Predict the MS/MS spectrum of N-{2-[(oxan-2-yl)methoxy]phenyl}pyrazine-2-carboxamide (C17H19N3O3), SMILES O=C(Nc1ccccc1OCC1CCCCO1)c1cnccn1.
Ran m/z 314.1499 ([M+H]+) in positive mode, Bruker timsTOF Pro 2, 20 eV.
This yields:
(79.0553 0.069) (81.0709 0.576) (99.0812 1.000) (198.0666 0.333) (216.0773 0.530) (296.1394 0.075) (314.1505 0.534)
CCS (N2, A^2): 171.0
